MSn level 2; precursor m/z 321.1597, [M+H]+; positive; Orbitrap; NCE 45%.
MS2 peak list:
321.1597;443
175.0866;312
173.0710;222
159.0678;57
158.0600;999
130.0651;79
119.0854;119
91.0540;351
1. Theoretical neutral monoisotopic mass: 320.1525
2. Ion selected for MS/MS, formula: C20H21N2O2+
3. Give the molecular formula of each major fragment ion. 175.0866 C10H11N2O+, 173.0710 C10H9N2O+, 158.0600 C10H8NO+, 119.0854 C9H11+, 91.0540 C7H7+
4. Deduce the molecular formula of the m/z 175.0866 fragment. C10H11N2O+
5. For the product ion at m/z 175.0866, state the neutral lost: C10H10O
6. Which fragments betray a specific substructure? 91.0540 = benzyl/tropylium
7. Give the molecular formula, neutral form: C20H20N2O2
8. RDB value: 12
9. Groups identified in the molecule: amide; benzene ring; pyridine; furan
10. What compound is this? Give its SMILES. CCC(C(=O)NCc1ccc(-c2ccoc2)nc1)c1ccccc1
